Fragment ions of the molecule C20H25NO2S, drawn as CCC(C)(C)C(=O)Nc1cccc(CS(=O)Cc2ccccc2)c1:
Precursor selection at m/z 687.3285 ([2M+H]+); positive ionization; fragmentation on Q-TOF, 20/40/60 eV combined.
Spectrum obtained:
Low abundance (≤ 5 %):
71.0861 [C5H11+]
Less abundant (5–30 %):
294.1851 91.0547 [C7H7+]
Abundant (> 30 %):
344.1685 [C20H26NO2S+] 204.1394 [C13H18NO+]
